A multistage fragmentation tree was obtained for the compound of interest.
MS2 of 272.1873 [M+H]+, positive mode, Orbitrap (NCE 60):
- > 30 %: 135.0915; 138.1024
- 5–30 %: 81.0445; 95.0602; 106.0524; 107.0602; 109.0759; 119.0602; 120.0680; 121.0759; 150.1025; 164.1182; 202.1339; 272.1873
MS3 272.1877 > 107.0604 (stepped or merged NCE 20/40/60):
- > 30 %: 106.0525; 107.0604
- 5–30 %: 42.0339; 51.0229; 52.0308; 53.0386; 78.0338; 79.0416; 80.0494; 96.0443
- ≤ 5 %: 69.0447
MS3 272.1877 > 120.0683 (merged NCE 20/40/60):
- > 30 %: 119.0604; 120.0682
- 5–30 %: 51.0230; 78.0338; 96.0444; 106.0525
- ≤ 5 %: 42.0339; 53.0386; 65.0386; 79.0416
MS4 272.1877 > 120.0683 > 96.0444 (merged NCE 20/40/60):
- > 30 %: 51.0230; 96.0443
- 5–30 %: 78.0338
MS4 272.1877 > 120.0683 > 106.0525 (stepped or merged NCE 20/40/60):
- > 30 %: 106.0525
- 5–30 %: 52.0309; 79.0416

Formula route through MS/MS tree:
C15H22N5+ -(C9H15N3)-> C6H7N2+
C15H22N5+ -(C8H14N3)-> C7H8N2+ -(CH2)-> C6H6N2+
- Chemical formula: C15H21N5
- In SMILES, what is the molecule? CCc1cc(N2CCC(c3ncc[nH]3)CC2)nc(C)n1
- Proper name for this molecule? 4-ethyl-6-[4-(1H-imidazol-2-yl)piperidin-1-yl]-2-methylpyrimidine
